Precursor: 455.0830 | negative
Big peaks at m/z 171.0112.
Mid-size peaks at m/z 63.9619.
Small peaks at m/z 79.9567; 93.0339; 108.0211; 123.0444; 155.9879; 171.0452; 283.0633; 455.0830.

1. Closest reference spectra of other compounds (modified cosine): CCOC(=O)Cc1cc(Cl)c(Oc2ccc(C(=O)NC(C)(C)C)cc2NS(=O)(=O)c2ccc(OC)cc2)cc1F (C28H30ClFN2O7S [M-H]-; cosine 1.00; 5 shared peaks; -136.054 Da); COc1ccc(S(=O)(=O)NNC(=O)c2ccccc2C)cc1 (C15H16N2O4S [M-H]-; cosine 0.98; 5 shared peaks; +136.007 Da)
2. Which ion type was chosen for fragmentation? [M-H]-
3. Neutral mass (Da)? 456.0911
4. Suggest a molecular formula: C23H21ClN2O4S
5. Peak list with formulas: 63.9619 O2S-
6. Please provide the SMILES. COc1ccc(S(=O)(=O)N2CCCc3cc(NC(=O)c4ccccc4Cl)ccc32)cc1
7. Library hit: 2-chloro-N-[1-(4-methoxybenzenesulfonyl)-1,2,3,4-tetrahydroquinolin-6-yl]benzamide
8. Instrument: Orbitrap ID-X
9. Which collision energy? merged NCE 15/20/60
